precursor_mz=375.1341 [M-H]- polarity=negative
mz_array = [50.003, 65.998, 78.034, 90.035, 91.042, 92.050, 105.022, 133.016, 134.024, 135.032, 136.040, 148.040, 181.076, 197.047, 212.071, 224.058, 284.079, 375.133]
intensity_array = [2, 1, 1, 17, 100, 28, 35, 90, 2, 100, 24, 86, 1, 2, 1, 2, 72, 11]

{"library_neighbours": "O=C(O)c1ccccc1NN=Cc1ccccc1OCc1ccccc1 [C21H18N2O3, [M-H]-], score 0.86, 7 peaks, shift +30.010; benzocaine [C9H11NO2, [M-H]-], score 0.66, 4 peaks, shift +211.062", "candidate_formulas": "C16H21N6O3P (+0.3 ppm), C18H24F3O3P (-0.4 ppm), C12H18F2N8O4 (-1.4 ppm), C15H22F6N2S (+1.6 ppm), C22H20N2O4 (-2.5 ppm); 52 CHNOPSFCl formulas within 5 ppm", "formula": "C22H20N2O4", "smiles": "COc1cccc(C=NNc2ccccc2C(=O)O)c1OCc1ccccc1", "instrument": "Orbitrap ID-X, MSn scans merged into one pseudo-MS2", "collision_energy": "NCE 15/20/40/60 merged"}
